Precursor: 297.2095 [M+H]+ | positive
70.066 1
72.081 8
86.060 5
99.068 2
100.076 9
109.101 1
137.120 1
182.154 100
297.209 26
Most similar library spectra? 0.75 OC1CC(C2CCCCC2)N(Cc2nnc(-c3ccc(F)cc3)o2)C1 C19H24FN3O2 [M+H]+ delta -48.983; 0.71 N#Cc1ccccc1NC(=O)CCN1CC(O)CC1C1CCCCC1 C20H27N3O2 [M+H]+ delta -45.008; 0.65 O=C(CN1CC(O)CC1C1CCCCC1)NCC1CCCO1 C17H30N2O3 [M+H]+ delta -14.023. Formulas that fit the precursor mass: C17H29ClN2 (+1.0 ppm), C14H30ClFN2O (-2.9 ppm), C15H25FN4O (+3.3 ppm), C12H29FN4OS (-8.1 ppm); 11 CHNOPSFCl formulas within 10 ppm. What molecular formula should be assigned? C15H25FN4O. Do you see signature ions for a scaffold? 100.076 = methylene-morpholinium. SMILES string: FCCn1ncnc1CN1CCOC(C2CCCCC2)C1. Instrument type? Bruker timsTOF Pro 2. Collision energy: 20/40/60 eV combined. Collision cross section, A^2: 173.8.
